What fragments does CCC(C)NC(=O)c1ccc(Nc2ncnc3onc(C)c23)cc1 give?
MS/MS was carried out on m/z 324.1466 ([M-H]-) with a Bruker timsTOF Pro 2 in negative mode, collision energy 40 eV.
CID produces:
106.040 31 C5H4N3-
149.047 104 C6H5N4O-
169.064 27
170.072 50
197.062 63
198.065 40
224.071 999
241.072 37 C12H9N4O2-
250.073 79 C13H8N5O-
251.094 38
252.098 28
267.087 26 C14H11N4O2-
268.084 461 C13H10N5O2-
280.084 26 C14H10N5O2-
281.103 116 C15H13N4O2-
294.099 245 C15H12N5O2-
297.136 94
308.115 100 C16H14N5O2-
322.130 34
324.146 310 C17H18N5O2-
CCS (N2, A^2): 197.3
